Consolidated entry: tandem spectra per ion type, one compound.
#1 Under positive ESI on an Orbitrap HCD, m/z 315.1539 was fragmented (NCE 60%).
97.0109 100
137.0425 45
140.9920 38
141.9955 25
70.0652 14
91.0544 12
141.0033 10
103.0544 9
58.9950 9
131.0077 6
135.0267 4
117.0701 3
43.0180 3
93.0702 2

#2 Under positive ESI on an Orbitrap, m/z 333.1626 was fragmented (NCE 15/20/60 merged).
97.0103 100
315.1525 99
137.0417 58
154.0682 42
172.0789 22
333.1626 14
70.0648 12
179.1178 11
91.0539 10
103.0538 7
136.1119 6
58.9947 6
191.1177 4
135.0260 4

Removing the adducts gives 332.1572 from 315.1539 as [M+H-H2O]+; 332.1553 from 333.1626 as [M+H]+.
What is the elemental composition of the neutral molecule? C18H24N2O2S
Annotated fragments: from the [M+H]+ precursor, 315.1525 C18H23N2OS+; 172.0789 C8H14NOS+; 154.0682 C8H12NS+; 137.0417 C8H9S+; 97.0103 C5H5S+
Candidate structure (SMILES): CC(O)(CNC(=O)NCCCc1ccccc1)Cc1ccsc1
